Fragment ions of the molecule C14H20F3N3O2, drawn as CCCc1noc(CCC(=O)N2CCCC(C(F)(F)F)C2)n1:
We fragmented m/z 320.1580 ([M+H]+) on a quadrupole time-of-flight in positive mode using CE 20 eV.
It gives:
85.076; 7
86.060; 2
125.035; 11
139.087; 26
154.085; 9
167.082; 28
208.095; 2
236.090; 36
320.159; 100
